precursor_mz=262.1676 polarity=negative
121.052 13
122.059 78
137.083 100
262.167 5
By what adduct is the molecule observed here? [M-H]-. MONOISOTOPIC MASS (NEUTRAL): 263.1746. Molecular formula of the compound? C13H21N5O. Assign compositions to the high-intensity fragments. 137.083 C6H9N4-, 122.059 C7H8NO-, 121.052 C5H5N4-. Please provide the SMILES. CC(NC(=O)Nc1cnc(N(C)C)nc1)C1CCC1. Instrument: Bruker timsTOF Pro 2. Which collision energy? stepped 20/40/60 eV. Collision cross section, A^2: 171.7.
